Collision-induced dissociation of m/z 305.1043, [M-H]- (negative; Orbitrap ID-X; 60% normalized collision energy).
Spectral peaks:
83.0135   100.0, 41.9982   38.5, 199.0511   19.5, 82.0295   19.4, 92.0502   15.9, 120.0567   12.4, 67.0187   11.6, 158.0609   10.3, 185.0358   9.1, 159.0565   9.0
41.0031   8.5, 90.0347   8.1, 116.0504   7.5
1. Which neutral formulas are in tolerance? C17H14N4O2 (-0.3 ppm), C10H20F2O8 (-3.4 ppm), C14H20F2O3S (+4.8 ppm); 25 CHNOPSFCl formulas within 5 ppm
2. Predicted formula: C17H14N4O2
3. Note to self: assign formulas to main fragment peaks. 199.0511 C11H7N2O2-, 82.0295 C4H4NO-, 41.9982 CNO-
4. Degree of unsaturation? 13
5. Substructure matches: amide; benzene ring; pyridine
6. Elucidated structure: Cc1onc(-c2ccccc2)c1C(=O)NN=Cc1ccncc1
